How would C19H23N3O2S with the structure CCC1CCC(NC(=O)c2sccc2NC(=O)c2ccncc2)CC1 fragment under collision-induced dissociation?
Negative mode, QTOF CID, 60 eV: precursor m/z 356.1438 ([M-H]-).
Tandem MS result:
mz,intensity,formula
175.033,100,C9H7N2S-
201.013,73,C10H5N2OS-
176.018,67,C9H6NOS-
123.986,65,C5H2NOS-
78.034,30,C5H4N-
174.025,23,C9H6N2S-
148.010,10,C7H4N2S-
148.022,9,C8H6NS-
124.022,9,C6H6NS-
95.990,6,C4H2NS-
149.016,6,C7H5N2S-
173.017,6,C9H5N2S-
141.044,5,
188.005,5,C9H4N2OS-
169.041,4,
150.001,4,C7H4NOS-
CCS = 184.6
